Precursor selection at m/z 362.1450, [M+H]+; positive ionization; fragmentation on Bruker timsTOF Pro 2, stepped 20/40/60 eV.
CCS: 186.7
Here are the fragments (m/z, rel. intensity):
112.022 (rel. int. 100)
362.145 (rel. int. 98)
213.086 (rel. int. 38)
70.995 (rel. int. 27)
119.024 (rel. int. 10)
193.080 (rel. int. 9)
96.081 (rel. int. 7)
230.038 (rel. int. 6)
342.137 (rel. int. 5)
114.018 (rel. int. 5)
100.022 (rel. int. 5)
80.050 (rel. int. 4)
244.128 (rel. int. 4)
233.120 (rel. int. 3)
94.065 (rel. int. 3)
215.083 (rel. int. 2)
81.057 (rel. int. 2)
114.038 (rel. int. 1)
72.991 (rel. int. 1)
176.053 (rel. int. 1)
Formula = C17H20FN5OS
Smiles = Cc1nc(CN2CC(F)CC2CN(C)C(=O)c2c[nH]c(C#N)c2)cs1
